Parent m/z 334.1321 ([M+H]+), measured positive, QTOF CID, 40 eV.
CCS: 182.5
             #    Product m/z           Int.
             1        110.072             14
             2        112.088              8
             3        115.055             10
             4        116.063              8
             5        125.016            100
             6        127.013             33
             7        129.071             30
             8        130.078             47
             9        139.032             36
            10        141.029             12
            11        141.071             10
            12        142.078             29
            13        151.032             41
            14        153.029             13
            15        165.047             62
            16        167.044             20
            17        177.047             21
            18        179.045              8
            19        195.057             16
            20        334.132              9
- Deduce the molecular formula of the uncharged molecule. C17H20ClN3O2
- What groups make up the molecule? amide, benzene ring, pyrazole, aryl chloride
- Assigned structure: CCn1cc(NC(=O)C2(c3ccccc3Cl)CCOCC2)cn1
